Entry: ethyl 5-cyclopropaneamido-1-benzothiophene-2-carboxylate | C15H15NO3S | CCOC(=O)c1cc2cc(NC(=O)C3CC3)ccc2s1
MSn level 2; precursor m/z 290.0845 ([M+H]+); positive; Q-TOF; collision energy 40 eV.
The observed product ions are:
106.066 [0.10]; 117.058 [0.08]; 148.022 [0.14] [C8H6NS+]; 149.030 [1.00] [C8H7NS+]; 150.038 [0.91] [C8H8NS+]; 165.001 [0.10]; 176.017 [0.22] [C9H6NOS+]; 188.017 [0.09] [C10H6NOS+]; 192.012 [0.37] [C9H6NO2S+]; 194.028 [0.12] [C9H8NO2S+]; 220.043 [0.14] [C11H10NO2S+]; 222.058 [0.06] [C11H12NO2S+]
